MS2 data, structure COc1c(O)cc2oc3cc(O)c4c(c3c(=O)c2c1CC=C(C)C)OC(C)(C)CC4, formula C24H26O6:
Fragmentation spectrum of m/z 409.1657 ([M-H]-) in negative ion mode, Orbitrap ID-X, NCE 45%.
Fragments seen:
351.0862 = 100 = C20H15O6-
295.0238 = 33
339.0863 = 26 = C19H15O6-
394.1414 = 12 = C23H22O6-
338.0785 = 10 = C19H14O6-
353.1021 = 10 = C20H17O6-
283.0237 = 5 = C15H7O6-
409.1651 = 4 = C24H25O6-
165.0184 = 3
325.0709 = 3 = C18H13O6-
321.0756 = 3 = C19H13O5-
